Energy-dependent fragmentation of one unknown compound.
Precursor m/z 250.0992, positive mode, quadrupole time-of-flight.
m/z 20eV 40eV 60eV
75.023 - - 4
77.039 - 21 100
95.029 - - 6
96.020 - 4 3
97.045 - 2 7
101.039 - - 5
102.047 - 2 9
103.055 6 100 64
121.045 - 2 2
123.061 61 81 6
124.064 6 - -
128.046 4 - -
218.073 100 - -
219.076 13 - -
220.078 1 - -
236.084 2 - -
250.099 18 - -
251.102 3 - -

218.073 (C11H9FN3O+) is most intense at low collision energy but is overtaken by 77.039 (C6H5+) at high collision energy.
Which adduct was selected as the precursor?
[M+H]+
Major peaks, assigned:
218.073 C11H9FN3O+, 123.061 C8H8F+, 103.055 C8H7+, 77.039 C6H5+
Deduce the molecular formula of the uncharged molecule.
C12H12FN3O2
Enter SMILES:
COC(=O)c1ncn(CCc2ccccc2F)n1
